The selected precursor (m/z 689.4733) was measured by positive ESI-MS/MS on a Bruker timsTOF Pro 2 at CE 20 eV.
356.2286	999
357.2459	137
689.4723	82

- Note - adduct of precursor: [2M+Na]+
- How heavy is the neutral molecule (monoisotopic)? 333.2416
- Which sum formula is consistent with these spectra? C19H31N3O2
- Identify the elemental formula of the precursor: C38H62N6NaO4+
